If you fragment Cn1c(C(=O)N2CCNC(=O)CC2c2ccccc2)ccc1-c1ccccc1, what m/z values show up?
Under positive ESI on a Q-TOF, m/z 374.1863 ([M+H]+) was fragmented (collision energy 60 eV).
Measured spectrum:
strong (>30%): 115.055 184.076
medium (5-30%): 103.055 128.063 129.071 156.082
weak (<5%): 105.070 131.050 271.100
